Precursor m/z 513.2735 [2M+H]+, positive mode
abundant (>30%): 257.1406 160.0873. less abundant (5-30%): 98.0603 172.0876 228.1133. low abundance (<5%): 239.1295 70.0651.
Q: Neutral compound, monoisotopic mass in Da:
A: 256.1324
Q: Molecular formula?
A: C14H16N4O
Q: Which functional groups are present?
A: amide; secondary amine; benzene ring; pyrrolidine; pyrazole
Q: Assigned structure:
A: O=C(Nc1cccc(-c2cc[nH]n2)c1)C1CCNC1
Q: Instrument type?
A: Bruker timsTOF Pro 2
Q: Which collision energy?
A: 20/40/60 eV combined
Q: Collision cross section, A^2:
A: 234.4
